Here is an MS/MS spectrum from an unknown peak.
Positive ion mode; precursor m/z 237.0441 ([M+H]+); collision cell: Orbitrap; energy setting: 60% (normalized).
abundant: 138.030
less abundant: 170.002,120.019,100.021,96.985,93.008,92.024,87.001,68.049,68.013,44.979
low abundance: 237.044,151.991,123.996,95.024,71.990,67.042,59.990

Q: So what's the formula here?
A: C9H8N4O2S
Q: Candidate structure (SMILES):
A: O=C(O)c1cn(-c2nc(C3CC3)ns2)cn1
